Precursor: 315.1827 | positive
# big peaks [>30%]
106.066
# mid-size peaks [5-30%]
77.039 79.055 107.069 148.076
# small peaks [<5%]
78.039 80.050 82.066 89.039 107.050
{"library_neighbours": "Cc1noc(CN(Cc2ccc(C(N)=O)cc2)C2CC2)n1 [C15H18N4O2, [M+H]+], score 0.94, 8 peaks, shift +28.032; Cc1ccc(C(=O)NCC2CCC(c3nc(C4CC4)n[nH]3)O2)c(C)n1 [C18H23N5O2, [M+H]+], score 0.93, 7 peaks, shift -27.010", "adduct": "[M+H]+", "neutral_mass": "314.1743", "formula": "C17H22N4O2", "smiles": "CC(=O)Nc1cccc(CN2CCC(c3nc(C)no3)CC2)c1", "instrument": "Bruker timsTOF Pro 2", "collision_energy": "60 eV", "ccs": "173.4"}
